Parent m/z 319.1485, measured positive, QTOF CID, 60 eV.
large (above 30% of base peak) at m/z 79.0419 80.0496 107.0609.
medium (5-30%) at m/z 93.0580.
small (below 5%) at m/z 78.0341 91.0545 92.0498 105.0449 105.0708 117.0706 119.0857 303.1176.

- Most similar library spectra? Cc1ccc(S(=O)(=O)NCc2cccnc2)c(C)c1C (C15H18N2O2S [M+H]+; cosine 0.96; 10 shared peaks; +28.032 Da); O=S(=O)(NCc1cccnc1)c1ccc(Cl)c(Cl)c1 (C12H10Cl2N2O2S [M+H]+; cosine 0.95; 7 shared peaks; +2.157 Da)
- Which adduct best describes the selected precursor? [M+H]+
- State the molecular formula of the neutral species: C17H22N2O2S
- Precursor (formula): C17H23N2O2S+
- Putative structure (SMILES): N(Cc1cccnc1)S(=O)(=O)c1cc(C(C)(C)C)ccc1C
- Compound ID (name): 5-tert-butyl-2-methyl-N-[(pyridin-3-yl)methyl]benzene-1-sulfonamide
